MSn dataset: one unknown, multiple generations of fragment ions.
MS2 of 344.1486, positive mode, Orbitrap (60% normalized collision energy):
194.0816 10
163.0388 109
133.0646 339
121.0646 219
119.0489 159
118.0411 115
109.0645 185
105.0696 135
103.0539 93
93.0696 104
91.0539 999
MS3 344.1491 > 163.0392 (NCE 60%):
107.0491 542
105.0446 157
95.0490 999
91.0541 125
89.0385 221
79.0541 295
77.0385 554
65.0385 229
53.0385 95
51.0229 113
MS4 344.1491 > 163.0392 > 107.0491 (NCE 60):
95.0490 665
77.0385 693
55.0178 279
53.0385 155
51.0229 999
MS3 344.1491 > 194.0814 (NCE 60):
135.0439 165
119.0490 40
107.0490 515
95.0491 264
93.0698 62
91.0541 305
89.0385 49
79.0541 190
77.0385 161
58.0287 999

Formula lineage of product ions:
C19H22NO5+ -(C10H15NO2)-> C9H7O3+ -(C2O2)-> C7H7O+
C19H22NO5+ -(C9H10O2)-> C10H12NO3+
Question: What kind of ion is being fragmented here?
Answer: [M+H]+
Question: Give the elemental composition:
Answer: C19H21NO5
Question: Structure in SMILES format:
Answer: COc1ccc(C(CO)N(C)C(=O)c2cc(C(=O)O)ccc2C)cc1
